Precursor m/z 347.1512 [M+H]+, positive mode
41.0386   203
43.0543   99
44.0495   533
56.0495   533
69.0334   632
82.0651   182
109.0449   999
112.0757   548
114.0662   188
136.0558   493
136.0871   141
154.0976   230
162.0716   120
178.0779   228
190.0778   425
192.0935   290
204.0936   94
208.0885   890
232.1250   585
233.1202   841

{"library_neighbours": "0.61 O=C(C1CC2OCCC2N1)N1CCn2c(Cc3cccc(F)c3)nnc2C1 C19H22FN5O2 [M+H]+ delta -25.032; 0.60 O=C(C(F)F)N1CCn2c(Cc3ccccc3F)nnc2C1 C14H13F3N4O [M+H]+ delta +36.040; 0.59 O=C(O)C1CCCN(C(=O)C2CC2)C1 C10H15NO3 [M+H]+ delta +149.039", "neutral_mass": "346.1441", "formula": "C17H19FN4O3", "diagnostic_ions": "109.0449 = fluorobenzyl", "smiles": "c1(Cc2nnc3n2CCN(C(=O)C(C)(C)C(=O)O)C3)ccccc1F", "name": "3-{3-[(2-fluorophenyl)methyl]-5H,6H,7H,8H-[1,2,4]triazolo[4,3-a]pyrazin-7-yl}-2,2-dimethyl-3-oxopropanoic acid", "instrument": "Orbitrap ID-X", "collision_energy": "60% (normalized)"}
